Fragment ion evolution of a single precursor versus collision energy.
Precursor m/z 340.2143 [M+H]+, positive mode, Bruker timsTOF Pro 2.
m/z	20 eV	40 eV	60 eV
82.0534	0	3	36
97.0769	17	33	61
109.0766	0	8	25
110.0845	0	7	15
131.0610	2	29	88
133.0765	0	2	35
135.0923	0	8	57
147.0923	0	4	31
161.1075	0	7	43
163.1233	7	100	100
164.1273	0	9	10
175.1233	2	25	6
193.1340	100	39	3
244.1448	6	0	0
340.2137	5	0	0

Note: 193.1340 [C11H17N2O+] is the top peak at low CE, replaced by 163.1233 [C10H15N2+] once the energy is high.
FRAGMENTS: 193.1340 C11H17N2O+; 175.1233 C11H15N2+; 163.1233 C10H15N2+; 161.1075 C10H13N2+; 147.0923 C9H11N2+; 135.0923 C8H11N2+; 133.0765 C8H9N2+; 131.0610 C8H7N2+
FORMULA: C19H25N5O
SMILES: CCn1ccnc1C(NCc1ccc2cn[nH]c2c1)C1CCOCC1
